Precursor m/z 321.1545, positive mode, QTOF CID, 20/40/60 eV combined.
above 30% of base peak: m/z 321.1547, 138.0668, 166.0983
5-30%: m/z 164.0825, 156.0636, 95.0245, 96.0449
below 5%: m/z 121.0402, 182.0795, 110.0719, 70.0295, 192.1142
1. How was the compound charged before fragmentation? [M+H]+
2. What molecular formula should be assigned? C13H19F3N4O2
3. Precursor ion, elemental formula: C13H20F3N4O2+
4. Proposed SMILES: C1CN(CC(O)C(F)(F)F)CCN1c1nccc(OCC)n1
